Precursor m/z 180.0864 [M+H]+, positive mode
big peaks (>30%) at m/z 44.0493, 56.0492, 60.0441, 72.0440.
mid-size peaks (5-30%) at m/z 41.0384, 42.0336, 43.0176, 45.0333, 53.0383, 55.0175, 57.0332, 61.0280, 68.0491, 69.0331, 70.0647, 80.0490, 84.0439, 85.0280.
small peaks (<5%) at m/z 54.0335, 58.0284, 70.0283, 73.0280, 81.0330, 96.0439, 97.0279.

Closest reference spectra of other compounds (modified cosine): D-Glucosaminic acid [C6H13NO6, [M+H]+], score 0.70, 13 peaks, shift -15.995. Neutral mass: 179.0794. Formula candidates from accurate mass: C6H13NO5 (-1.4 ppm). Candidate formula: C6H13NO5. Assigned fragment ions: 72.0440 C3H6NO+; 69.0331 C4H5O+; 60.0441 C2H6NO+; 56.0492 C3H6N+; 44.0493 C2H6N+. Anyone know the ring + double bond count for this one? 1. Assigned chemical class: Organic oxygen compounds > Organooxygen compounds > Carbohydrates and carbohydrate conjugates. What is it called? (2R,3R,4S,5R)-2-amino-3,4,5,6-tetrahydroxyhexanal. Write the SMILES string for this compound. NC(C=O)C(O)C(O)C(O)CO. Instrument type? Orbitrap ID-X. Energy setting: 60% (normalized).
